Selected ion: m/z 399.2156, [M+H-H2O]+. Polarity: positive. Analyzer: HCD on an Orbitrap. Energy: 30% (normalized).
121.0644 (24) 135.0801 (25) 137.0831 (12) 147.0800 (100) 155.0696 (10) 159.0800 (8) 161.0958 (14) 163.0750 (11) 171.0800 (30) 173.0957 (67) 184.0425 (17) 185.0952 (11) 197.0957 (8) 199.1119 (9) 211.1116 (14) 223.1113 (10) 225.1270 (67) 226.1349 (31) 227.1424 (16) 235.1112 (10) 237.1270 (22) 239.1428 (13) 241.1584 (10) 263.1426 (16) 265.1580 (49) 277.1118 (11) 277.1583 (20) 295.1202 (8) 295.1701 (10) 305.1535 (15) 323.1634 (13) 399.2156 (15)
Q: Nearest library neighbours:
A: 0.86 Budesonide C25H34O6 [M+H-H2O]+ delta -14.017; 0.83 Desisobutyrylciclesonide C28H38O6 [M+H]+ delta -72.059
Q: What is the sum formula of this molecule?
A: C24H32O6
Q: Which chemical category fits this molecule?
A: Lipids and lipid-like molecules > Steroids and steroid derivatives > Hydroxysteroids
Q: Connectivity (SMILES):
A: CC1(C)OC2CC3C4CCC5=CC(=O)C=CC5(C)C4C(O)CC3(C)C2(C(=O)CO)O1
Q: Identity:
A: Desonide
